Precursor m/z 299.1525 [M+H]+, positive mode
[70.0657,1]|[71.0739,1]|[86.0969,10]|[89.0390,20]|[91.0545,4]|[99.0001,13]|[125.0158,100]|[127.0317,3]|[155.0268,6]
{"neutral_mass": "298.1448", "candidate_formulas": "C15H23ClN2O2 (+1.4 ppm), C13H28ClO3P (-4.1 ppm), C16H18N4O2 (+7.5 ppm), C8H17F3N8O (-8.4 ppm), C18H19FN2O (-9.8 ppm); 29 CHNOPSFCl formulas within 10 ppm", "formula": "C15H23ClN2O2", "fragments": "155.0268 C8H8ClO+; 127.0317 C7H8Cl+; 125.0158 C7H6Cl+; 99.0001 C5H4Cl+; 91.0545 C7H7+; 89.0390 C7H5+; 86.0969 C5H12N+", "diagnostic_ions": "125.0158 = chlorobenzyl; 91.0545 = benzyl/tropylium", "smiles": "COc1ccc(Cl)cc1CN(C)C(=O)C(N)C(C)(C)C", "instrument": "Bruker timsTOF Pro 2", "collision_energy": "60 eV", "ccs": "170.6"}
